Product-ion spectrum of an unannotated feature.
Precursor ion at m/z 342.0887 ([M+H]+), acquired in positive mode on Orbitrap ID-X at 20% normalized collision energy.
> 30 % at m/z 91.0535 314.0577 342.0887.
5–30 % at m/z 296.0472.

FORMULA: C19H16ClNO3
SMILES: CCOC(=O)c1cnc2cc(Cl)ccc2c1OCc1ccccc1
